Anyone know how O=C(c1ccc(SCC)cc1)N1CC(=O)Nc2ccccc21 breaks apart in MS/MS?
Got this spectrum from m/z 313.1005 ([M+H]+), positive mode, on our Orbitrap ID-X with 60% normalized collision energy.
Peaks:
- major (> 30 %): 137.005 [C7H5OS+]; 165.037 [C9H9OS+]
- moderate (5–30 %): 109.010 [C6H5S+]; 137.042 [C8H9S+]; 171.092
- minor (≤ 5 %): 44.979 [CHS+]; 58.995 [C2H3S+]; 97.010; 103.054; 104.062; 155.052; 172.099
